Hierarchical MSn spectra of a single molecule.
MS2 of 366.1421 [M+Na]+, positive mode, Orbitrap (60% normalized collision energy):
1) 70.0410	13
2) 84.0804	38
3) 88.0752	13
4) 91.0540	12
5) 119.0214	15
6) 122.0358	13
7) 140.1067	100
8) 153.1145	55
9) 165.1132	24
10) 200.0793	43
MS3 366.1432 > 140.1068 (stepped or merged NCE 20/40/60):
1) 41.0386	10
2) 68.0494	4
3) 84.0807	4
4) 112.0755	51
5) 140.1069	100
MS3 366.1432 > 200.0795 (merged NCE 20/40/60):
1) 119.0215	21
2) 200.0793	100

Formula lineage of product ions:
C18H21N3NaO4+ -(C9H10O3)-> C9H11N3NaO+
FORMULA	C18H21N3O4
SMILES	COc1ccccc1OCC(=O)N1CCCC(Oc2ncccn2)C1
